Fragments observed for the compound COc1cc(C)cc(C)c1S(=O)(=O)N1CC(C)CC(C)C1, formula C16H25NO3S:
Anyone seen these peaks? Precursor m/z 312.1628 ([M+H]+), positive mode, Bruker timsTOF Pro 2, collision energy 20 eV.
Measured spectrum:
- dominant [>30%]: 199.0433 [C9H11O3S+]; 312.1633 [C16H26NO3S+]
- intermediate [5-30%]: 105.0702 [C8H9+]; 107.0859 [C8H11+]; 112.1124 [C7H14N+]; 135.0811 [C9H11O+]; 151.0760; 201.0399
CCS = 167.6
